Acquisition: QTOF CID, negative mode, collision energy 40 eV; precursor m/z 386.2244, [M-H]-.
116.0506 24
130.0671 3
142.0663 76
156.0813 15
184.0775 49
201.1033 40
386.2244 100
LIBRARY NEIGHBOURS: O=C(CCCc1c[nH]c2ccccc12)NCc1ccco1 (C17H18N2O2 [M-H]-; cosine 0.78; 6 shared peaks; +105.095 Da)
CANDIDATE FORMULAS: C25H29N3O (+1.6 ppm), C15H35F2N5S2 (+3.8 ppm), C22H33N3OS (-7.1 ppm), C19H34ClN3O3 (+7.2 ppm); 43 CHNOPSFCl formulas within 10 ppm
FORMULA: C25H29N3O
NAME: 4-(1H-indol-3-yl)-1-[4-(3-phenylprop-2-en-1-yl)piperazin-1-yl]butan-1-one
SMILES: O=C(CCCc1c[nH]c2ccccc12)N1CCN(CC=Cc2ccccc2)CC1
